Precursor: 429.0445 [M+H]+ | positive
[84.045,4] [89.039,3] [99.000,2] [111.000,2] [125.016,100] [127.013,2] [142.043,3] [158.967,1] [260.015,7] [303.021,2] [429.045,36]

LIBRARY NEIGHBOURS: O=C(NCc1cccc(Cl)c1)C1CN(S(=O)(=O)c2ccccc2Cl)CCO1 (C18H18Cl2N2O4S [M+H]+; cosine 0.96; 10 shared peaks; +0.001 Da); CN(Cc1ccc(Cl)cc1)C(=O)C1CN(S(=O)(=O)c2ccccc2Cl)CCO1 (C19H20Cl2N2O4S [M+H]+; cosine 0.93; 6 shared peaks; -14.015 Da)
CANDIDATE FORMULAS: C13H21Cl2F3N2O2S2 (-0.3 ppm), C18H18Cl2N2O4S (+1.8 ppm), C14H17Cl2F2N4O3P (-2.6 ppm); 341 CHNOPSFCl formulas within 10 ppm
FORMULA: C18H18Cl2N2O4S
FRAGMENTS: 260.015 C10H11ClNO3S+; 142.043 C7H9ClN+; 125.016 C7H6Cl+; 84.045 C4H6NO+
SMILES: O=C(NCc1ccccc1Cl)C1CN(S(=O)(=O)c2ccccc2Cl)CCO1
NAME: 4-(2-chlorobenzenesulfonyl)-N-[(2-chlorophenyl)methyl]morpholine-2-carboxamide
INSTRUMENT: Bruker timsTOF Pro 2
COLLISION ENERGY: 20/40/60 eV combined
CCS: 189.6
